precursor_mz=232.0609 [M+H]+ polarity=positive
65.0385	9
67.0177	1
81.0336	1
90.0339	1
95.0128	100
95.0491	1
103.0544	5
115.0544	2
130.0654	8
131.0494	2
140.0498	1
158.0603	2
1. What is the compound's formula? C12H9NO4
2. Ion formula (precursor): C12H10NO4+
3. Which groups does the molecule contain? carboxylic acid; amide; benzene ring; furan
4. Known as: 3-(furan-2-amido)benzoic acid
5. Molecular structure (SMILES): O=C(O)c1cccc(NC(=O)c2ccco2)c1
6. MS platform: Orbitrap ID-X
7. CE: 60% (normalized)
